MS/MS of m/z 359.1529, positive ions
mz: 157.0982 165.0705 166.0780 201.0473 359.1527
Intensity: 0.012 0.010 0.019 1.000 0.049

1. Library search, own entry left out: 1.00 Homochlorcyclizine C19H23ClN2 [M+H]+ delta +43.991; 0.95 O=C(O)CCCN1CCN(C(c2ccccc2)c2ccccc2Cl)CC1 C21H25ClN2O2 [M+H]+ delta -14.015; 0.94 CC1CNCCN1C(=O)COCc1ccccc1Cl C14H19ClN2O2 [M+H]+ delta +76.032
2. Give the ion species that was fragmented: [M+H]+
3. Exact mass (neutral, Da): 358.1448
4. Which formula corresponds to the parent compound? C20H23ClN2O2
5. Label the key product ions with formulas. 201.0473 C13H10Cl+
6. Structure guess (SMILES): O=C(O)CCN1CCN(C(c2ccccc2)c2ccccc2Cl)CC1
7. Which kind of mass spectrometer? Bruker timsTOF Pro 2
8. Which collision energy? 20 eV
9. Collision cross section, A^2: 189.2
